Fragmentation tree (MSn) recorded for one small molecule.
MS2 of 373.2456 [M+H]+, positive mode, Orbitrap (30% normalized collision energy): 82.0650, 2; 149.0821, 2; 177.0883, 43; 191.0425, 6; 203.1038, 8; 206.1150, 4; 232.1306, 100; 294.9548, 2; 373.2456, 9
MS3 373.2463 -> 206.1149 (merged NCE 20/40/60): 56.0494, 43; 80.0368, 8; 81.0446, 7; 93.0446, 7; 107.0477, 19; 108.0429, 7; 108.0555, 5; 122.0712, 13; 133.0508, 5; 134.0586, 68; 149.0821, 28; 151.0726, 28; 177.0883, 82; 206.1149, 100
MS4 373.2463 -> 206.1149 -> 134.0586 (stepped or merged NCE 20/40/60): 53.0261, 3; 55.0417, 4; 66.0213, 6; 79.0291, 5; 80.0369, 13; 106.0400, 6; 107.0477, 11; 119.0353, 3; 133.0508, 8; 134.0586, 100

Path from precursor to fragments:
C18H29N8O+ -(C10H17NO)-> C8H12N7+
Q: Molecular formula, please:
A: C18H28N8O
Q: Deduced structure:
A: CC1CCC(NC(=O)CN2CCN(c3ncnc4c3nnn4C)CC2)CC1
